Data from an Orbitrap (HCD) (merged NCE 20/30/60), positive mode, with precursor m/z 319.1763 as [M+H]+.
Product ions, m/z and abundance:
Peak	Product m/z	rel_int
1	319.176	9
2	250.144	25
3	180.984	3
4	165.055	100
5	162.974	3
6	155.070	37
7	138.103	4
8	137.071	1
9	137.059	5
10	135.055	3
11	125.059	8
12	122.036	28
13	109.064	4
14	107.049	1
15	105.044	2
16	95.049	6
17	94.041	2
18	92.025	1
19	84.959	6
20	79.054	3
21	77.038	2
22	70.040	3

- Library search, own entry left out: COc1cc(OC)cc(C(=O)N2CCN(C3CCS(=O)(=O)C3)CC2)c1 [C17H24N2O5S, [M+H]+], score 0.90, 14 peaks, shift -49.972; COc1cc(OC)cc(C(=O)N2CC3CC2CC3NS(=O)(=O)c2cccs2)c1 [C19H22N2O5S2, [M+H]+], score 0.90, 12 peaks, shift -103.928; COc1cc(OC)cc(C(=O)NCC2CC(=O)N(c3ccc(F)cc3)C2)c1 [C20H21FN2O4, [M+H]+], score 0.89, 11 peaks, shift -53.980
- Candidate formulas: C16H22N4O3 (-0.5 ppm), C11H23ClN8O (+2.2 ppm), C9H19FN10O2 (+4.3 ppm); 15 CHNOPSFCl formulas within 5 ppm
- Formula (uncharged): C16H22N4O3
- Parent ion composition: C16H23N4O3+
- rdbe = 8
- Enter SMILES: COc1cc(OC)cc(C(=O)NC(Cn2nccn2)C(C)C)c1
